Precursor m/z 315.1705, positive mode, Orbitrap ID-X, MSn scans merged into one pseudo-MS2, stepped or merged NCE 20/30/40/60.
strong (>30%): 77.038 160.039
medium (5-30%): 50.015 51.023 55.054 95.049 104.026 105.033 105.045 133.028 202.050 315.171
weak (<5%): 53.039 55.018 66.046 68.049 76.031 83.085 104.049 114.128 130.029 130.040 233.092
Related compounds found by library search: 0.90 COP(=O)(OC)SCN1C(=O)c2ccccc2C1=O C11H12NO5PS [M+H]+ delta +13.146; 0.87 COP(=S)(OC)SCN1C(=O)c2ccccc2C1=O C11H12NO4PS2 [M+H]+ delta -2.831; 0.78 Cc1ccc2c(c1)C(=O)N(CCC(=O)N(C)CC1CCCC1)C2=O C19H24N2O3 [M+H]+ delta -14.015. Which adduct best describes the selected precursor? [M+H]+. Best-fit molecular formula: C18H22N2O3. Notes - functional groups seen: amide, imide, benzene ring. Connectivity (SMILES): CN(C(=O)CCN1C(=O)c2ccccc2C1=O)C1CCCCC1. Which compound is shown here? N-cyclohexyl-3-(1,3-dioxo-1,3-dihydro-2H-isoindol-2-yl)-N-methylpropanamide.
